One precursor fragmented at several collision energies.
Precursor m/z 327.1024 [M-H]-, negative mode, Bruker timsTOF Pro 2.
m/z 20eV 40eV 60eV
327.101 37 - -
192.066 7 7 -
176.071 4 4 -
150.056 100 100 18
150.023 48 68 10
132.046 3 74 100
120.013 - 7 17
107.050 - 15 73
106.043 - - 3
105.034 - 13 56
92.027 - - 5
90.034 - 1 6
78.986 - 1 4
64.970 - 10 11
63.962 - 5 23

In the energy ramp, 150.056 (C8H8NO2-) starts as the base peak and 132.046 (C8H6NO-) ends as it.
{"formula": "C14H20N2O5S", "name": "2-hydroxy-4-methyl-N-[2-(morpholine-4-sulfonyl)ethyl]benzamide", "smiles": "Cc1ccc(C(=O)NCCS(=O)(=O)N2CCOCC2)c(O)c1"}
